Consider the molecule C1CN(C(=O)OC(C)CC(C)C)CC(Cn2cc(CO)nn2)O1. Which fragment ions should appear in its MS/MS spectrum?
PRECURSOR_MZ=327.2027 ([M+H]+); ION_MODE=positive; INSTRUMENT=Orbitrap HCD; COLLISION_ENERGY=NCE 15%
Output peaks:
56.049  5 = C3H6N+
68.049  29 = C4H6N+
86.060  7 = C4H8NO+
98.060  7 = C5H8NO+
100.076  10 = C5H10NO+
130.050  8 = C5H8NO3+
144.066  12 = C6H10NO3+
153.102  8
197.092  61
199.119  8 = C8H15N4O2+
243.109  100 = C9H15N4O4+
327.203  14 = C15H27N4O4+
